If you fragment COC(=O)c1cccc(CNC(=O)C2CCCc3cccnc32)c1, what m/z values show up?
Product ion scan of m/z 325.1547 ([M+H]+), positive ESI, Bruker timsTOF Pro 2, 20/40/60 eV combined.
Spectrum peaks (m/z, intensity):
weak (up to 5%) at m/z 90.047,115.055,293.129.
medium (5 to 30%) at m/z 91.055,119.049,130.066,149.060,160.076,307.144.
strong (over 30%) at m/z 117.058,132.081,325.155.
Ion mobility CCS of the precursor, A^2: 176.0
